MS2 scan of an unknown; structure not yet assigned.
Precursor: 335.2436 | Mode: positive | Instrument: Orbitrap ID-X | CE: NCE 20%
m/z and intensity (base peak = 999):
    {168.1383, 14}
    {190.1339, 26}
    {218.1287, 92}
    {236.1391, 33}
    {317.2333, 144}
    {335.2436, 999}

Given [M+H]+, one obtains M = 335.2436 - 1.0073 = 334.2363 Da.
Mass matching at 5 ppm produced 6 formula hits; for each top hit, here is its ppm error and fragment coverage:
C18H38OS2 -0.3 ppm, 46%
C13H31ClN8 +0.9 ppm, 41%
C18H30N4O2 -1.7 ppm, 100%
C17H34O6 +2.3 ppm, 46%
m/z 218.1287 fits C12H16N3O+ from C18H30N4O2 but has no sub-formula in C17H34O6.
Best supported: C18H30N4O2, mass error -1.7 ppm, RDBE 6.
What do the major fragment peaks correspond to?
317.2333 C18H29N4O+, loss of water (H2O)
218.1287 C12H16N3O+, loss of C6H15NO
Bond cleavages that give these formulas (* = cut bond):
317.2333 *CC(NC(=O)C1CCCN(c2nc(C)cc(C)n2)C1)C(C)CC
218.1287 *C(=O)C1CCCN(c2nc(C)cc(C)n2)C1
All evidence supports C18H30N4O2 with the connectivity CCC(C)C(CO)NC(=O)C1CCCN(c2nc(C)cc(C)n2)C1.
